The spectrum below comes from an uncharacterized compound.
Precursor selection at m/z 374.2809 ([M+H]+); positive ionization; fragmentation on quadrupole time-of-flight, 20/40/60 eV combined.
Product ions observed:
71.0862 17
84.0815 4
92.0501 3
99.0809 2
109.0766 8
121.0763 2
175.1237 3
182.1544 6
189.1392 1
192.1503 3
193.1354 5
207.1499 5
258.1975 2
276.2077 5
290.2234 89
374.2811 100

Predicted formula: C22H35N3O2. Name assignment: N-[1-(2,2-dimethylbutanoyl)piperidin-4-yl]-2-methyl-N-[(pyridin-2-yl)methyl]butanamide. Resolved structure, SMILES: CCC(C)C(=O)N(Cc1ccccn1)C1CCN(C(=O)C(C)(C)CC)CC1.
